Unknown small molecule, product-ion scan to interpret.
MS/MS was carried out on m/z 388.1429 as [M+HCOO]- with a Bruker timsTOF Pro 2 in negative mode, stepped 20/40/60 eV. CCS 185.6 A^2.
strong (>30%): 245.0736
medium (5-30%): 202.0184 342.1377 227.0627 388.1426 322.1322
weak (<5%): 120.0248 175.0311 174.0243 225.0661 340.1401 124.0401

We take [M+HCOO]-, so the intact neutral weighs 388.1429 - 44.9982 = 343.1447 Da.
Taking C17H18FN5O2 from the 49 candidates at 10 ppm (+0.7 ppm error, RDBE 11).
Working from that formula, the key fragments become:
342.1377 C17H17FN5O2-, loss of formic acid from the adduct (CH2O2)
245.0736 C13H10FN2O2-, loss of C5H9N3O2
227.0627 C13H8FN2O-, loss of C5H11N3O3
175.0311 C9H4FN2O-, loss of C9H15N3O3
120.0248 C7H3FN-, loss of C11H16N4O4
Parts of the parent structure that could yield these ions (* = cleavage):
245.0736 *C1(O)CCCN(C(=O)c2ccc(F)c(C#N)c2)C1
227.0627 *C1(*)CCCN(C(=O)c2ccc(F)c(C#N)c2)C1
120.0248 *c1ccc(F)c(C#N)c1
Matched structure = 2-fluoro-5-{3-hydroxy-3-[(4-methyl-4H-1,2,4-triazol-3-yl)methyl]piperidine-1-carbonyl}benzonitrile, C17H18FN5O2, c1(C#N)cc(C(=O)N2CCCC(O)(Cc3nncn3C)C2)ccc1F
